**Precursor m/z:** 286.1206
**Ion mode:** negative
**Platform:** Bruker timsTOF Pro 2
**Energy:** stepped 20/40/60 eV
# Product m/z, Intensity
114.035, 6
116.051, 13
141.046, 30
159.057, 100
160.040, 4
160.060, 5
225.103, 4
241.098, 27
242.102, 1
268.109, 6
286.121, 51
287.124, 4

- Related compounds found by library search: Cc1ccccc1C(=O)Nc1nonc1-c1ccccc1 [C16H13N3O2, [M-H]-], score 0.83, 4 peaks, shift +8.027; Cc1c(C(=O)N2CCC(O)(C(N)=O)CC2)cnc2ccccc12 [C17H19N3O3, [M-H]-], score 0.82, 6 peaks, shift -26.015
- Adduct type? [M-H]-
- Formula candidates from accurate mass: C15H17N3O3 (+3.1 ppm), C13H14FN7 (-5.6 ppm), C7H22ClN7OS (-5.7 ppm), C10H23F2N3S2 (-7.9 ppm); 27 CHNOPSFCl formulas within 10 ppm
- Molecular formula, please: C15H17N3O3
- Sum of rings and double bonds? 9
- Functional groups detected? amide; alcohol; benzene ring; indole; piperidine
- Inferred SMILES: NC(=O)C1(O)CCN(C(=O)c2cccc3cc[nH]c23)CC1
